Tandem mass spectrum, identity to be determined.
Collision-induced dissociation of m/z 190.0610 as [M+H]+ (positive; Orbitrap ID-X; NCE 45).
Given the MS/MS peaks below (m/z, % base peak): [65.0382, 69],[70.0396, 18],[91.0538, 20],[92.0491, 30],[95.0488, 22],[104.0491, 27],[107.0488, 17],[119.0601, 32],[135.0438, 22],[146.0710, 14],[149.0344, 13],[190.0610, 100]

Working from [M+H]+: M = 190.0610 - 1.0073 = 189.0537 Da.
How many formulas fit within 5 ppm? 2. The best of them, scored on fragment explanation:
C9H7N3O2 -0.5 ppm, 100%
C6H11ClF3N +2.7 ppm, 0%
Second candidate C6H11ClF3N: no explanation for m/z 95.0488. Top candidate C9H7N3O2: C6H7O+.
C9H7N3O2 is favoured by the fragmentation data (-0.5 ppm; RDBE 8).
Given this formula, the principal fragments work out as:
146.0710 C8H8N3+, loss of carbon dioxide (CO2)
107.0488 C7H7O+, loss of C2HN3O
95.0488 C6H7O+, loss of C3HN3O
70.0396 C2H4N3+, loss of C7H4O2
These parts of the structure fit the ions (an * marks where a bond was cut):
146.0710 *c1ccc(-n2cncn2)cc1
107.0488 *C(=O)c1ccc(*)cc1
70.0396 *n1cncn1
It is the C9H7N3O2 compound drawn as O=C(O)c1ccc(-n2cncn2)cc1.
